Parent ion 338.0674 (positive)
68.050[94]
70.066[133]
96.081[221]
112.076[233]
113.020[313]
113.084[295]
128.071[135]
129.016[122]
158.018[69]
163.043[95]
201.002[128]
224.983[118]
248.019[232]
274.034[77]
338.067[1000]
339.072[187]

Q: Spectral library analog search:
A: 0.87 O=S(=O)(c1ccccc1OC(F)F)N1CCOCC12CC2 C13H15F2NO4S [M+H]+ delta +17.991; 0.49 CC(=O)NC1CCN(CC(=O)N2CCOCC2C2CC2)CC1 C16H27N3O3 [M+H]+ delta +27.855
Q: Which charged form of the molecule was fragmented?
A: [M+H]+
Q: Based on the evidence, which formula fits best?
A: C13H14F3NO4S
Q: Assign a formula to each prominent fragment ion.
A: 248.019 C9H8F2NO3S+; 113.084 C6H11NO+; 112.076 C6H10NO+
Q: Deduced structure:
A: O=S(=O)(c1cc(F)ccc1OC(F)F)N1CCOCC12CC2
Q: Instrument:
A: Bruker timsTOF Pro 2
Q: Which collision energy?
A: 20/40/60 eV combined
Q: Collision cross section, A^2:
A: 159.9
